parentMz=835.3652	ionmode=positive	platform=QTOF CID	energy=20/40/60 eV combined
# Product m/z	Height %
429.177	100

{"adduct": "[2M+Na]+", "neutral_mass": "406.1868", "formula": "C22H25F3N2O2"}
